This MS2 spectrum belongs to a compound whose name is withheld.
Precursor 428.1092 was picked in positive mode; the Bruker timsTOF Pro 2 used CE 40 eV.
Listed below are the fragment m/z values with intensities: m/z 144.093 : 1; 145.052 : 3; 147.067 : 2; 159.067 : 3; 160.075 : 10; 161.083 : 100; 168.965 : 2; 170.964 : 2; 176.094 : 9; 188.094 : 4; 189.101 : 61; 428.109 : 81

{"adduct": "[M+H]+", "formula": "C20H22BrN5O", "groups": "aniline nitrogen, benzene ring, aryl bromide", "smiles": "Brc1cccc(C2(CNc3ccc4nnc(C5CC5)n4n3)CCOCC2)c1", "name": "N-{[4-(3-bromophenyl)oxan-4-yl]methyl}-3-cyclopropyl-[1,2,4]triazolo[4,3-b]pyridazin-6-amine"}
